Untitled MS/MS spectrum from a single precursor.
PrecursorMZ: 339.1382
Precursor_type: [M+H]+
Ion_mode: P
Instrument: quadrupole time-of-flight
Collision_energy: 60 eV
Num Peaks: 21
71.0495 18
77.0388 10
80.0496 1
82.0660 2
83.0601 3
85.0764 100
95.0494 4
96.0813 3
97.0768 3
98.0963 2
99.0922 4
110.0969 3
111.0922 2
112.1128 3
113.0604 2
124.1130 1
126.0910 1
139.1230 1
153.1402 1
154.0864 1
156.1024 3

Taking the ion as [M+H]+, the neutral mass is 339.1382 - 1.0073 = 338.1309 Da.
Mass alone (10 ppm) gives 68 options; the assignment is C16H22N2O4S, error +2.6 ppm, RDBE 7.
Going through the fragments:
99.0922 C5H11N2+, loss of C11H12O4S
95.0494 C6H7O+, loss of C10H16N2O3S
85.0764 C4H9N2+, loss of C12H14O4S
77.0388 C6H5+, loss of C10H18N2O4S; phenyl
71.0495 C4H7O+, loss of C12H16N2O3S
Confirmed: O=C(O)CC1(CN2CCN(S(=O)(=O)c3ccccc3)CC2)CC1 (C16H22N2O4S).
